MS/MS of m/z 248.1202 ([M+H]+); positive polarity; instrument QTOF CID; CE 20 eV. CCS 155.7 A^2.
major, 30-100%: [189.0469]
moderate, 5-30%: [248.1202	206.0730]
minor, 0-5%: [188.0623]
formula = C13H14FN3O
rdbe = 8
smiles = CC(C)NC(=O)c1ccn(-c2ccccc2F)n1
